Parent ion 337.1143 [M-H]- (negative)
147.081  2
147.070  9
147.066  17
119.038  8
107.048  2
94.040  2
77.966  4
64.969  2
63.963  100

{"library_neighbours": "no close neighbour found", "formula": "C15H19FN4O2S", "fragments": "147.070 C4H11N4S-; 147.066 C7H7N4-; 77.966 NO2S-; 63.963 O2S-", "smiles": "Cn1c(CNS(=O)(=O)Cc2ccc(F)cc2)nnc1C1CCC1", "instrument": "Bruker timsTOF Pro 2", "collision_energy": "60 eV", "ccs": "180.1"}
